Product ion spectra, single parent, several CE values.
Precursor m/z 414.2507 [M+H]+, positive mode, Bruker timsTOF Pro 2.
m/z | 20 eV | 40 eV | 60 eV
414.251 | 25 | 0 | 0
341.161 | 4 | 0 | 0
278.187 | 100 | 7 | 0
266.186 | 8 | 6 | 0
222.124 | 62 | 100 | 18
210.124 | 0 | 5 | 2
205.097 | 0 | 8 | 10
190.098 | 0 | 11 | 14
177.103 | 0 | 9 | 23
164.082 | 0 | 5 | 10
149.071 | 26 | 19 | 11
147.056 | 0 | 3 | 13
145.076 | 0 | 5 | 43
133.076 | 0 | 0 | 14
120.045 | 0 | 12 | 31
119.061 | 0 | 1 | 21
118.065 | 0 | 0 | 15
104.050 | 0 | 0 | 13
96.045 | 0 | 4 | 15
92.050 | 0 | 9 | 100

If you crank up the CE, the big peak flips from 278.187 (C15H24N3O2+) to 92.050 (C6H6N+).
fragments	278.187 C15H24N3O2+; 222.124 C11H16N3O2+; 190.098 C10H12N3O+; 177.103 C10H13N2O+; 164.082 C8H10N3O+; 149.071 C8H9N2O+; 147.056 C8H7N2O+; 145.076 C9H9N2+
formula	C22H31N5O3
smiles	O(C)CCn1cc(C2C(CNC(=O)c3cccc(C)n3)CC(=O)N2C(C)(C)C)cn1
